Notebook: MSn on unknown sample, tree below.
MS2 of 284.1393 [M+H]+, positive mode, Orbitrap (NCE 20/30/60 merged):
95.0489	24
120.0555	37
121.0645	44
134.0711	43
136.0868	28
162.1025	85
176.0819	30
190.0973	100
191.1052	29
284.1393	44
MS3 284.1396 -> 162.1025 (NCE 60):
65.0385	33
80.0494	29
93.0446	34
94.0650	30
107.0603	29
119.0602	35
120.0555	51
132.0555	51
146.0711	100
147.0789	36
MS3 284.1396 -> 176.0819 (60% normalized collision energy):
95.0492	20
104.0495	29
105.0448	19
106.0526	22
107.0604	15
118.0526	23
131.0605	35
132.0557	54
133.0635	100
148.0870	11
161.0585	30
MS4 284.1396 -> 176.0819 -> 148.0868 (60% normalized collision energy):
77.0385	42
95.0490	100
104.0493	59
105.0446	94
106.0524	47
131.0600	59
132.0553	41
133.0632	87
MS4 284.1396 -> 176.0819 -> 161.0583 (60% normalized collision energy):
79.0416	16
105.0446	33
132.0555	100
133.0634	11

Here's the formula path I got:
C16H18N3O2+ -(C7H6O2)-> C9H12N3+
C16H18N3O2+ -(C7H8O)-> C9H10N3O+ -(CO)-> C8H10N3+
C16H18N3O2+ -(C7H8O)-> C9H10N3O+ -(CH3)-> C8H7N3O+
1. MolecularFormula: C16H17N3O2
2. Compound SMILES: c1cnc(C2CC2)c(NC(=O)C(C)Oc2ccccc2)n1
